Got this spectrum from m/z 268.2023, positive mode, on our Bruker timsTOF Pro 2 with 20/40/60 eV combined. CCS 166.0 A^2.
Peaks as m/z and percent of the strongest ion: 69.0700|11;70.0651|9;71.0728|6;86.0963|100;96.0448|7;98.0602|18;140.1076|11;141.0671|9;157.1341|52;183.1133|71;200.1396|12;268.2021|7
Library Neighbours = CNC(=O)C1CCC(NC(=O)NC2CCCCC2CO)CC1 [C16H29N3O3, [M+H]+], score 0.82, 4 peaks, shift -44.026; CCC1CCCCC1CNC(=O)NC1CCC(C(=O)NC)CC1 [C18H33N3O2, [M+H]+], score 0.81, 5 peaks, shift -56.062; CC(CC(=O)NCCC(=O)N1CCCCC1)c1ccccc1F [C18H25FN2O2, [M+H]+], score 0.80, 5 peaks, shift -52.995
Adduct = [M+H]+
Candidate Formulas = C7H25N9S (-1.3 ppm), C14H25N3O2 (+1.3 ppm), C11H26FN3O3 (-3.0 ppm), C9H26ClN7 (+4.5 ppm), C7H22FN9O (+7.1 ppm)
Formula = C14H25N3O2
Precursor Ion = C14H26N3O2+
Smiles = CCCN1CC(CNC(=O)NC2CC2(C)C)CC1=O
